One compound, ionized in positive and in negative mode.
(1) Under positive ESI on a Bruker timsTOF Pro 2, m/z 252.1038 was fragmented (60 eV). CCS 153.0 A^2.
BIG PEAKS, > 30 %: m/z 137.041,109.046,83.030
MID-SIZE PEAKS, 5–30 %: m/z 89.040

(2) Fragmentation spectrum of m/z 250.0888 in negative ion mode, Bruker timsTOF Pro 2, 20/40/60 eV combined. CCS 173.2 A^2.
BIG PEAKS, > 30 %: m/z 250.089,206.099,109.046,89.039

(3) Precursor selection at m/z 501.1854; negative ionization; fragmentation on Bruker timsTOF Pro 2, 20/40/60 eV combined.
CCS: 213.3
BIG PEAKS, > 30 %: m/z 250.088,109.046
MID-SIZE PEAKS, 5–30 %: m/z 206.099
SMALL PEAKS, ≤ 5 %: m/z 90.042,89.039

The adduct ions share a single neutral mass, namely 251.0965 from 252.1038 as [M+H]+; 251.0961 from 250.0888 as [M-H]-; 251.0963 from 501.1854 as [2M-H]-.
Proposed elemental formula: C13H14FNO3
For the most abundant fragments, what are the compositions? from the [2M-H]- precursor, 250.088 C13H13FNO3-; 206.099 C12H13FNO-; 109.046 C7H6F-
Structure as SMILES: c1(C(=O)N2CCC(C(=O)O)C2)ccc(C)cc1F
